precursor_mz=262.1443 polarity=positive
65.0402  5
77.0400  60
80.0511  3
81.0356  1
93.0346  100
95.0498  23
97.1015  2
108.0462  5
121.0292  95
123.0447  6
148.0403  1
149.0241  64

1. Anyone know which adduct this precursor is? [M+H]+
2. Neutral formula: C15H19NO3
3. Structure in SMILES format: CC1(C)CCCC1NC(=O)c1ccc2c(c1)OCO2
4. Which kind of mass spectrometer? Bruker timsTOF Pro 2
5. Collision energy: 60 eV
6. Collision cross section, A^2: 163.0
